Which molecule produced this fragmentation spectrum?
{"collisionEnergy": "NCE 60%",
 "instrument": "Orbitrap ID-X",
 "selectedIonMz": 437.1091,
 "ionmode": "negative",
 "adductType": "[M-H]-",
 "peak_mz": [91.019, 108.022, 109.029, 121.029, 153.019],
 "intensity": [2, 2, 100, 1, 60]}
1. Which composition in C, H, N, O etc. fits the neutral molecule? C20H22O11
2. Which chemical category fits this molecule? Organic oxygen compounds > Organooxygen compounds > Carbohydrates and carbohydrate conjugates
3. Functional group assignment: ester; phenol; alcohol; glycoside; benzene ring
4. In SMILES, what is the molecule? O=C(OCc1ccc(OC2OC(CO)C(O)C(O)C2O)c(O)c1)c1ccc(O)c(O)c1
5. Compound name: Oreganol
